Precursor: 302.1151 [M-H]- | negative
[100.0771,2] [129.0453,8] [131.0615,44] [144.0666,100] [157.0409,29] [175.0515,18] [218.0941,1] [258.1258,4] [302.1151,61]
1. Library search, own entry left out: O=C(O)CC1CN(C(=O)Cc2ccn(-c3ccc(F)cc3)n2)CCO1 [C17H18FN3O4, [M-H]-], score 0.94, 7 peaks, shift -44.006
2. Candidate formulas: C10H20F3N3O2S (-1.5 ppm), C15H17N3O4 (+1.6 ppm), C10H18ClN7O2 (+4.4 ppm), C15H20ClF2NO (+7.4 ppm); 37 CHNOPSFCl formulas within 10 ppm
3. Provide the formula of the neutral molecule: C15H17N3O4
4. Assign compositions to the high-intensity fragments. 258.1258 C14H16N3O2-; 157.0409 C9H5N2O-; 144.0666 C6H10NO3-; 131.0615 C8H7N2-; 129.0453 C8H5N2-
5. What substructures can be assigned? carboxylic acid, amide, pyridine, morpholine, imidazole
6. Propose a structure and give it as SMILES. O1CCN(C(=O)Cc2cn3ccccc3n2)CC1CC(=O)O
7. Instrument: Bruker timsTOF Pro 2
8. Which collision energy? stepped 20/40/60 eV
9. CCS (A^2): 168.4
